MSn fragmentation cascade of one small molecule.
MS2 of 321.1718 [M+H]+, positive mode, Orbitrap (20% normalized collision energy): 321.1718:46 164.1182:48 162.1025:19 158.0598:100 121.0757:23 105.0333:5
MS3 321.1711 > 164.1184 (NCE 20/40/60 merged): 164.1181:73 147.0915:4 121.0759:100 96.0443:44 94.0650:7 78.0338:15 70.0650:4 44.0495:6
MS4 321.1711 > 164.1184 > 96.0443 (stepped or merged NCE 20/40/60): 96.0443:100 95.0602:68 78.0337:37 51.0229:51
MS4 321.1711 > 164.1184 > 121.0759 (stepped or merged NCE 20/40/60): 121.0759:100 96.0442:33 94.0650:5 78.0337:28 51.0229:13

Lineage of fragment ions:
C19H21N4O+ -(C10H7NO)-> C9H14N3+ -(C2H5N)-> C7H9N2+
Formula: C19H20N4O
Smiles: C1CN(c2ccccn2)CCN1Cc1cnoc1-c1ccccc1
Name: 1-[(5-PHENYL-1,2-OXAZOL-4-YL)METHYL]-4-(PYRIDIN-2-YL)PIPERAZINE
